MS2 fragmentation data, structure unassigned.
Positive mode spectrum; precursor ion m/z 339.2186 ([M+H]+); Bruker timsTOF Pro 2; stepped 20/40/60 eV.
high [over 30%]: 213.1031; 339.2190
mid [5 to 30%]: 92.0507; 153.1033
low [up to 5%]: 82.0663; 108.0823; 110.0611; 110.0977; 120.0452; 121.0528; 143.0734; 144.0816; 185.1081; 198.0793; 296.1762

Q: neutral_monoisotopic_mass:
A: 338.2107
Q: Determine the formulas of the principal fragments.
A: 213.1031 C13H13N2O+, 153.1033 C8H13N2O+, 120.0452 C7H6NO+, 92.0507 C6H6N+
Q: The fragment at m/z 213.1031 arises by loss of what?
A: C7H14N2
Q: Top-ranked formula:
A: C20H26N4O
Q: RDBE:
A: 10
Q: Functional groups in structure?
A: amide, tertiary amine, pyridine, pyrrolidine
Q: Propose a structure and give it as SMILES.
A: Cc1cc(C(=O)N2CCC3(CN(C)C3)C2)c(C)n1Cc1ccncc1
